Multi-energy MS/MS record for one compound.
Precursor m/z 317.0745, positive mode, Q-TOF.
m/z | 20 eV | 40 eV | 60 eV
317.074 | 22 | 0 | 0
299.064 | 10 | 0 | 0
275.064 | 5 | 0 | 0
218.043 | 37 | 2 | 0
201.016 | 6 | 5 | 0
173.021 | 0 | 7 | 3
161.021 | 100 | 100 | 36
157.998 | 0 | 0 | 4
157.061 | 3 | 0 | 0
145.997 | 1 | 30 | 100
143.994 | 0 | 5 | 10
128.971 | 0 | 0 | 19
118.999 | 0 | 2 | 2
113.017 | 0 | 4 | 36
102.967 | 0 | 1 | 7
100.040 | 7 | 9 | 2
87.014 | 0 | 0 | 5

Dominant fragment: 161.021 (C5H9N2S2+) at low energy, 145.997 (C4H6N2S2+) at high energy.
1. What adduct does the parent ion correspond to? [M+H]+
2. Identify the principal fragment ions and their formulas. 299.064 C11H15N4O2S2+, 218.043 C7H12N3OS2+, 161.021 C5H9N2S2+, 145.997 C4H6N2S2+, 128.971 C4H3NS2+, 113.017 C4H5N2S+
3. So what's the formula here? C11H16N4O3S2
4. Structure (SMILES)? O=C(CNC(=O)CNC(C)=O)Nc1nc(C)c(SC)s1
